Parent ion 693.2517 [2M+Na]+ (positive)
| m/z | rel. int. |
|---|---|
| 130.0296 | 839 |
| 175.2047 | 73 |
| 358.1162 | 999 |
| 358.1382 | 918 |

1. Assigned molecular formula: C16H21N3O3S
2. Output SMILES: C#CCCCC(=O)Nc1ccc(C(=O)N=S(C)(=O)N(C)C)cc1
3. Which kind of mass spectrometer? Bruker timsTOF Pro 2
4. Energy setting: 60 eV
5. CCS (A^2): 263.4
